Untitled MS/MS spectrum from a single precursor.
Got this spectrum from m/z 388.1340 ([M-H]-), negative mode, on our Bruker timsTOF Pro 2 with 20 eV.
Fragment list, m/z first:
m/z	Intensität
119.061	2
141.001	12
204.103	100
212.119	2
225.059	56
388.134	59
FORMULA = C19H23N3O4S
SMILES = O=C(NC1CCCc2cn[nH]c21)C1(S(=O)(=O)c2ccccc2)CCOCC1
